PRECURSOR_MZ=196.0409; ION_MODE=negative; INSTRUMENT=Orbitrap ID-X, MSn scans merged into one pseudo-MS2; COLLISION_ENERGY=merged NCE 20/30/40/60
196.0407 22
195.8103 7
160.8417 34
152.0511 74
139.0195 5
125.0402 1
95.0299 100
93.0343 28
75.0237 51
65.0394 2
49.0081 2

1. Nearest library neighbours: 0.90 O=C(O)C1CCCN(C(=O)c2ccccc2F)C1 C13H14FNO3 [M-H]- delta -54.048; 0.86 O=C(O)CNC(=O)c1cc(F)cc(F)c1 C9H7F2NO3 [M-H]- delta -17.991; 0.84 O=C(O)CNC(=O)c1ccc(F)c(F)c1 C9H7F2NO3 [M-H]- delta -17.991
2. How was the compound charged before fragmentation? [M-H]-
3. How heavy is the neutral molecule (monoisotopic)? 197.0488
4. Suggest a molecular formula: C9H8FNO3
5. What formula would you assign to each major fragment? 152.0511 C8H7FNO-; 95.0299 C6H4F-; 75.0237 C6H3-
6. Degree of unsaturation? 6
7. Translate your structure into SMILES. O=C(O)CNC(=O)c1cccc(F)c1
